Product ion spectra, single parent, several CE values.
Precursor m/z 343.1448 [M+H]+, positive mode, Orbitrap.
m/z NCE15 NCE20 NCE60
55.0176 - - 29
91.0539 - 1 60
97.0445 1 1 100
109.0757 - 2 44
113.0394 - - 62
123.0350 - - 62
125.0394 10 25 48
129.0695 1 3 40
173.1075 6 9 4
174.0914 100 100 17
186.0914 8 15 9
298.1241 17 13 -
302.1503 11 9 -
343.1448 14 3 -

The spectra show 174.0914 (C11H12NO+) as the strongest signal at low energy, with 97.0445 (C6H6F+) taking its place at high energy.
Which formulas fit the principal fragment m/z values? 298.1241 C18H17FNO2+; 186.0914 C12H12NO+; 174.0914 C11H12NO+; 129.0695 C10H9+; 125.0394 C7H6FO+; 113.0394 C6H6FO+; 109.0757 C6H9N2+; 97.0445 C6H6F+. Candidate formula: C19H19FN2O3. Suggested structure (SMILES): O=C(COc1ccc(F)cc1)NC1CCC(=O)NC1c1ccccc1. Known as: rac-2-(4-fluorophenoxy)-N-[(2R,3S)-6-oxo-2-phenylpiperidin-3-yl]acetamide.
